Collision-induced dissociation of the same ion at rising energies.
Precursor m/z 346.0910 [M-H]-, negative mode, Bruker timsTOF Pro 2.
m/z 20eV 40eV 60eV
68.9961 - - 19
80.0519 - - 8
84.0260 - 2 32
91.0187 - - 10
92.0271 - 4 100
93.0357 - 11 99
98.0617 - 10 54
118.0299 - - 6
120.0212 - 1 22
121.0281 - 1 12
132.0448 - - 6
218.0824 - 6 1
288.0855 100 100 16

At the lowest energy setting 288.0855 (C13H13F3NO3-) is the base peak; at the highest, 92.0271 (C6H4O-) is.
What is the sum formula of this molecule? C15H16F3NO5. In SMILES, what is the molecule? CC1CN(C(=O)c2ccc(OCC(=O)O)cc2)CC(C(F)(F)F)O1. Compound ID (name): 2-{4-[2-methyl-6-(trifluoromethyl)morpholine-4-carbonyl]phenoxy}acetic acid.
